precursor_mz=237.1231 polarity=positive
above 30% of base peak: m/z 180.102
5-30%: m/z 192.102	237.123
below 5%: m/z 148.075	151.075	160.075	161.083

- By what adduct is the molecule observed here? [M+H-H2O]+
- What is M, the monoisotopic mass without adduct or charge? 254.1267
- Candidate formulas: C12H18N2O4 (-1.1 ppm), C12H24ClFS (-2.9 ppm), C13H19FN2S (+4.3 ppm); 5 CHNOPSFCl formulas within 5 ppm
- Give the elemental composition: C12H18N2O4
- Assign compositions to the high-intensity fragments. 192.102 C11H14NO2+; 180.102 C10H14NO2+; 148.075 C9H10NO+
- Which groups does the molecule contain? amide; alcohol; methoxy; primary amine; benzene ring
- Compound: midodrine
- Annotation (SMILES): COc1ccc(OC)c(C(O)CNC(=O)CN)c1
- MS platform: Orbitrap ID-X
- Energy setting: NCE 20
